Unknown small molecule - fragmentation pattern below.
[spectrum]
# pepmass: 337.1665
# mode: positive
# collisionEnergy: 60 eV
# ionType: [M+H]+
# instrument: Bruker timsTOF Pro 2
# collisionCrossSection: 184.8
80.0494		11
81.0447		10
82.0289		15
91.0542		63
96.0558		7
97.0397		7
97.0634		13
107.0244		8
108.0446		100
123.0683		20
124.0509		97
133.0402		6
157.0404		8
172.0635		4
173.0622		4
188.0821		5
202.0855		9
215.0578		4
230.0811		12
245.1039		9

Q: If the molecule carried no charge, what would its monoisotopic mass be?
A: 336.1586
Q: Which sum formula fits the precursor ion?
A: C19H21N4O2+
Q: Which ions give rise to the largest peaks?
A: 245.1039 C12H13N4O2+; 230.0811 C11H10N4O2+; 124.0509 C5H6N3O+; 123.0683 C5H7N4+; 107.0244 C5H3N2O+; 96.0558 C4H6N3+; 91.0542 C7H7+; 81.0447 C4H5N2+
Q: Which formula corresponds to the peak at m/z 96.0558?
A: C4H6N3+
Q: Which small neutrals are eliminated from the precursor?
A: C7H8 (toluene) to 245.1039
Q: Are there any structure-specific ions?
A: 91.0542 = benzyl/tropylium
Q: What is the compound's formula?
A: C19H20N4O2
Q: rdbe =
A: 12
Q: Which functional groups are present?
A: amide, methoxy, aniline nitrogen, benzene ring, pyrazole
Q: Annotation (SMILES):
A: COc1ccc(N(Cc2ccccc2)C(=O)c2cnn(C)c2N)cc1
